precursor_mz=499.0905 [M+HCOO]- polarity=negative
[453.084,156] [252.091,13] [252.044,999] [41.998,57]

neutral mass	454.0923
formula	C19H17F3N4O4S
smiles	CN(C)S(=O)(=O)c1ccc(-c2nnc(C(=O)NCc3ccc(C(F)(F)F)cc3)o2)cc1
name	5-[4-(DIMETHYLSULFAMOYL)PHENYL]-N-{[4-(TRIFLUOROMETHYL)PHENYL]METHYL}-1,3,4-OXADIAZOLE-2-CARBOXAMIDE
instrument	Orbitrap ID-X
collision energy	NCE 15
